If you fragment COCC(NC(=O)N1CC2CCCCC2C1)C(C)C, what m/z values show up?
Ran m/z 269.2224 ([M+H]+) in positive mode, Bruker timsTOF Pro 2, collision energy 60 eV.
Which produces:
pic 67.055 / 247 "C5H7+", pic 77.039 / 267 "C6H5+", pic 79.055 / 999 "C6H7+", pic 80.063 / 61 "C6H8+", pic 81.071 / 970 "C6H9+", pic 83.086 / 84 "C6H11+", pic 91.055 / 460 "C7H7+", pic 93.058 / 68 "C6H7N+", pic 93.071 / 141 "C7H9+", pic 94.066 / 67 "C6H8N+", pic 94.079 / 54 "C7H10+", pic 95.086 / 738 "C7H11+", pic 96.081 / 81 "C6H10N+", pic 105.071 / 114 "C8H9+", pic 107.086 / 274 "C8H11+", pic 108.081 / 148 "C7H10N+", pic 109.102 / 867 "C8H13+", pic 117.070 / 55, pic 124.114 / 87 "C8H14N+", pic 126.128 / 69 "C8H16N+"
Collision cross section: 167.3
